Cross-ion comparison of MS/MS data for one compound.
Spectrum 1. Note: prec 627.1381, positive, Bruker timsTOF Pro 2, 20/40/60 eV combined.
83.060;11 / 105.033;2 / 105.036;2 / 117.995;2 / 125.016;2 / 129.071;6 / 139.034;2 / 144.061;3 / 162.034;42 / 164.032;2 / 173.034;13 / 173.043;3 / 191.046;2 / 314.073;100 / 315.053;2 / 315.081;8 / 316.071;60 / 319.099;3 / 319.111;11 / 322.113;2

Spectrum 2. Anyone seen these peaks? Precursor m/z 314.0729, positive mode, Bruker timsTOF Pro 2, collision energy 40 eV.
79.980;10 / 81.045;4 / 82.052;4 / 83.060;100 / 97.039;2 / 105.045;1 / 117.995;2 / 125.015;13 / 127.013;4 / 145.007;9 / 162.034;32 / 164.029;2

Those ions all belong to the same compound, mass 313.0654 from 627.1381 as [2M+H]+, 313.0656 from 314.0729 as [M+H]+.
Formula	C13H16ClN3O2S
Fragments	from the [2M+H]+ precursor, 314.073 C13H17ClN3O2S+; 144.061 C5H10N3S+; 83.060 C4H7N2+
Smiles	CCC(NS(=O)(=O)c1cnn(C)c1)c1cccc(Cl)c1
